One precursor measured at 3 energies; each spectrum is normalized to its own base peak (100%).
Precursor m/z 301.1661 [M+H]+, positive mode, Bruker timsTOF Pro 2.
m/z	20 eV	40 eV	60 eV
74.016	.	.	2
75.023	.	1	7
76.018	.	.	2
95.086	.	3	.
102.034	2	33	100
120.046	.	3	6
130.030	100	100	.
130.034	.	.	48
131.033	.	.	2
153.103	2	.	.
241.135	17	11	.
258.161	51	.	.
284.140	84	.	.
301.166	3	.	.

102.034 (C7H4N+) becomes the base peak at high energy, while 130.030 (C8H4NO+) holds that role at low energy.
Question: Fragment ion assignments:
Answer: 284.140 C16H18N3O2+, 258.161 C15H20N3O+, 130.030 C8H4NO+, 102.034 C7H4N+
Question: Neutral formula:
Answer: C16H20N4O2
Question: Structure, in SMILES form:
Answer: c1cc(-c2ncon2)ccc1C(=O)N1CCCC(C)C1CN
